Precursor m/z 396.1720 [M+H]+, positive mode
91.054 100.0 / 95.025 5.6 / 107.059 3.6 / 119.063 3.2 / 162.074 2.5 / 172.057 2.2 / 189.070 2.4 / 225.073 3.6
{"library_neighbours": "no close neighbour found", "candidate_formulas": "C22H22FN3O3 (+0.5 ppm), C21H27ClFNO3 (-4.1 ppm), C18H28ClF2NO4 (-7.0 ppm), C10H28F2N7O3PS (-8.3 ppm), C23H20F3N3 (+9.6 ppm); 104 CHNOPSFCl formulas within 10 ppm", "formula": "C22H22FN3O3", "fragments": "107.059 C6H7N2+, 91.054 C7H7+", "groups": "amide; methoxy; benzene ring; pyrazole; aryl fluoride", "smiles": "COc1ccc(NC(=O)C2CCOC2c2ccnn2Cc2ccccc2)cc1F", "instrument": "Bruker timsTOF Pro 2", "collision_energy": "60 eV", "ccs": "199.1"}
